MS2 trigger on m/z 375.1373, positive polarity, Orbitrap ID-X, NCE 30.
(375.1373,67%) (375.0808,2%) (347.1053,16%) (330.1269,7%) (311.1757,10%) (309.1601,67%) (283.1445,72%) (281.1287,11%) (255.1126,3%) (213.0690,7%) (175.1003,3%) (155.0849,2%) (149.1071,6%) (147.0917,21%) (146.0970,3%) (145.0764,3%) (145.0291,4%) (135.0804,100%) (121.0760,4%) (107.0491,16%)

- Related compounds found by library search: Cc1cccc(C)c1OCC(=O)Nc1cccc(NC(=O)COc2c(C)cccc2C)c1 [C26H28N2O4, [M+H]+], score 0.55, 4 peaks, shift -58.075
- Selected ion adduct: [M+H]+
- What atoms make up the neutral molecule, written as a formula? C19H22N2O4S
- Please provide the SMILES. CCOc1ccc(CC(=O)Nc2ccc(N3CCCS3(=O)=O)cc2)cc1
